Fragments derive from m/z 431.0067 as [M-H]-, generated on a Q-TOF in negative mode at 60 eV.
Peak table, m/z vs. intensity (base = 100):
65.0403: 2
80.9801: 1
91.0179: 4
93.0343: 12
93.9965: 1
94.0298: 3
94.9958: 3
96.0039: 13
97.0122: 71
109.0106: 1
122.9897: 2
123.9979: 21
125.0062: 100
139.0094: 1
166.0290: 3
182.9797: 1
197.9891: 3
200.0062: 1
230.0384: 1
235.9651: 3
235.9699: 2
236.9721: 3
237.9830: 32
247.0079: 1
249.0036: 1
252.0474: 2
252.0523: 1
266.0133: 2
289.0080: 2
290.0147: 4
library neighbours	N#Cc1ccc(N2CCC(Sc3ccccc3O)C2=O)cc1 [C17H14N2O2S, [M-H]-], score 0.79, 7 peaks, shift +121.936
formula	C17H18Cl2N2O3S2
precursor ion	C17H17Cl2N2O3S2-
fragments	125.0062 C6H5OS-, 97.0122 C5H5S-, 96.0039 C5H4S-
name	N-{2-[5-(5,6-dichloro-1,2,3,4-tetrahydroisoquinoline-2-carbonyl)thiophen-2-yl]ethyl}methanesulfonamide
smiles	CS(=O)(=O)NCCc1ccc(C(=O)N2CCc3c(ccc(Cl)c3Cl)C2)s1
